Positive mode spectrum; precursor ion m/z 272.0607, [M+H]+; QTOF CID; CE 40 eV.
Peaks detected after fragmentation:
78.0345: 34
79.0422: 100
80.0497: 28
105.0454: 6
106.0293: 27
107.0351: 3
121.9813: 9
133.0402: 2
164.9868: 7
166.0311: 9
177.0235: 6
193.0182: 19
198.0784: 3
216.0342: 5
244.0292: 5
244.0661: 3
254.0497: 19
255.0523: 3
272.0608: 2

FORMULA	C12H9N5OS
NAME	N-{5-cyano-2H,3H-imidazo[2,1-b][1,3]thiazol-6-yl}pyridine-4-carboxamide
SMILES	N#Cc1c(NC(=O)c2ccncc2)nc2n1CCS2
